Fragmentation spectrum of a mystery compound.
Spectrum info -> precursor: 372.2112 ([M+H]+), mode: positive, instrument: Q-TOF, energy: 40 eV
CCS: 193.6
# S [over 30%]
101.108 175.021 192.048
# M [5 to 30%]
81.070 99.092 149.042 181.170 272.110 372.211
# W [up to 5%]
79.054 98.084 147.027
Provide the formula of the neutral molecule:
C21H29N3OS
Proposed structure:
Cc1cccc2cc(C(=O)NC3CCC(N4CCN(C)CC4)CC3)sc12
